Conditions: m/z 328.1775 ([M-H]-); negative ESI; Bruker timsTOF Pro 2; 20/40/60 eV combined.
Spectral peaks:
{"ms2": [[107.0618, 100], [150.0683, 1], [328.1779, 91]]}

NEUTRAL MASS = 329.1852
FORMULA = C17H23N5O2
PRECURSOR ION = C17H22N5O2-
FRAGMENTS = 107.0618 C6H7N2-
GROUPS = amide, pyrazole, pyrimidine
SMILES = CCn1cc(C2OCCC2CNC(=O)c2cnc(C)nc2C)cn1
